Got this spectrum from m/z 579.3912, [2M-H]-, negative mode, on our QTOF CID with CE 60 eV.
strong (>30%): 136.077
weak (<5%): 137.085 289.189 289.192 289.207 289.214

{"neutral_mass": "290.1994", "formula": "C17H26N2O2", "precursor_ion": "C34H51N4O4-", "fragments": "289.192 C17H25N2O2-, 136.077 C8H10NO-", "groups": "amide, phenol, secondary amine, benzene ring, piperidine", "smiles": "CCc1ccc(O)c(NC(=O)CC(C)C2CCCNC2)c1"}
